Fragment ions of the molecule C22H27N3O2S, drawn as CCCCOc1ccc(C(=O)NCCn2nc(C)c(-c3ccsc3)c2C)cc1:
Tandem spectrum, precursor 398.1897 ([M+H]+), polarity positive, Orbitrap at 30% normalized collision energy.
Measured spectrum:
- dominant: 177.0908 [C11H13O2+] / 220.1331 [C13H18NO2+]
- intermediate: 121.0282 [C7H5O2+] / 164.0704 [C9H10NO2+] / 398.1892 [C22H28N3O2S+]
- minor: 135.0802 [C9H11O+] / 205.0794 [C11H13N2S+] / 213.1259 [C13H15N3+]
